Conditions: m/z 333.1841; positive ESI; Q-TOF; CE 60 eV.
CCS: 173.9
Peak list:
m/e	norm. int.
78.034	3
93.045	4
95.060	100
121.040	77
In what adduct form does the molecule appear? [M+H]+. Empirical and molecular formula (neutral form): C16H21FN6O. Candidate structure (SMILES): FC1CC(CNC(=O)Nc2ccncc2)N(Cc2cnn(C)c2)C1.
